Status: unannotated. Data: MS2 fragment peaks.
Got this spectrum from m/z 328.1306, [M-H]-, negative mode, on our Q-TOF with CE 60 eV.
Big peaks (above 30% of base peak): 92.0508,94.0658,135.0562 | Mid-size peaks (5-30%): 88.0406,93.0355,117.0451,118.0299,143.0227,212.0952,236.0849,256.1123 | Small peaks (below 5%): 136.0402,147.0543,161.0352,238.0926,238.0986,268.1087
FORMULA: C17H19N3O4
SMILES: Cc1ccc(C(=O)Nc2ccc(C(=O)NCCC(=O)O)cc2)n1C
